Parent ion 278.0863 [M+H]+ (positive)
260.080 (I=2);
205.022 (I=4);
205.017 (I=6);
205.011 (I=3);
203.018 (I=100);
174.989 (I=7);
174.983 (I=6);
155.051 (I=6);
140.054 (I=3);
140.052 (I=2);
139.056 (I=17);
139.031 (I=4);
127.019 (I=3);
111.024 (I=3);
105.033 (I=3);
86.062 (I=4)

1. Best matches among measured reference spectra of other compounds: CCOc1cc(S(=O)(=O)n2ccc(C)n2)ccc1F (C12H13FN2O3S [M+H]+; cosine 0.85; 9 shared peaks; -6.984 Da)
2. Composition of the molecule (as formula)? C11H16FNO4S
3. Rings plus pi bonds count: 4
4. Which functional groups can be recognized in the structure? alcohol; sulfonamide; benzene ring; aryl fluoride
5. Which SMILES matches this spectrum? CCOc1cc(S(=O)(=O)NCC(C)O)ccc1F
6. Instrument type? Bruker timsTOF Pro 2
7. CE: 20 eV
8. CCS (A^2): 160.9
